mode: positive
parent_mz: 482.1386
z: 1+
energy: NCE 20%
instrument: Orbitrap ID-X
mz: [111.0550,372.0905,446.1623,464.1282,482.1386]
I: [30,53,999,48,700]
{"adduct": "[M+H]+", "neutral_mass": "481.1317", "formula": "C24H21ClFN5O3", "rdbe": "16", "class": "Organoheterocyclic compounds > Diazines > Pyrimidines and pyrimidine derivatives", "smiles": "COc1ccc(C(O)c2cc(-c3ncnc4cc(N5CCOCC5)ccc34)c(F)cc2Cl)nn1", "name": "nedisertib"}
